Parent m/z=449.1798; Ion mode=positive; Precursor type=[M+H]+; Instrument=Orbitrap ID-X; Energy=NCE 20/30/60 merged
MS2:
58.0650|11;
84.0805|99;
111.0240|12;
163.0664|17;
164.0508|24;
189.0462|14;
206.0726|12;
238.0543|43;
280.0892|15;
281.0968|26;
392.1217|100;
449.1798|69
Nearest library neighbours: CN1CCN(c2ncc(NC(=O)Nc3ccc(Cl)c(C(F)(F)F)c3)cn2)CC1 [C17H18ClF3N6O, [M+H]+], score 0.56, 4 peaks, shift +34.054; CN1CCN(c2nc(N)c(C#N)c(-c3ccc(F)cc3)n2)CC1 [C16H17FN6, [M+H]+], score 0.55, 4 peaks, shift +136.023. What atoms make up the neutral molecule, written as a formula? C25H22F2N4O2. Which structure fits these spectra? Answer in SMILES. CN1CCN(c2nc3c(F)cccc3c(=O)n2-c2ccc(Oc3ccc(F)cc3)cc2)CC1.
